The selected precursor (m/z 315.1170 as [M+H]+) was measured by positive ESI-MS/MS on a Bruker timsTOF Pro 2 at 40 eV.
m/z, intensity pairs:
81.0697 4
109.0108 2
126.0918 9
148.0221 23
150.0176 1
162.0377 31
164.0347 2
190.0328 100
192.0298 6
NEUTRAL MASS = 314.1089
PRECURSOR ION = C17H19N2O2S+
FRAGMENTS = 190.0328 C10H8NOS+, 162.0377 C9H8NS+, 148.0221 C8H6NS+
FORMULA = C17H18N2O2S
RDBE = 10
GROUPS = amide; lactam; thioether; benzene ring; piperidine; pyrrolidine
SMILES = O=C1CCC2(C(=O)N3CC4CCC3C4)Sc3ccccc3N12
